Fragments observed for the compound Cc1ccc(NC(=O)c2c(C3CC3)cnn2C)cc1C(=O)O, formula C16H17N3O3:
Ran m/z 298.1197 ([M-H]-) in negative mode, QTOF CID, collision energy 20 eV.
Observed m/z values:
+++, > 30 %: [254.1297]
++, 5–30 %: [121.0768 / 164.0824 / 298.1207]
+, ≤ 5 %: [94.0666 / 106.0662]
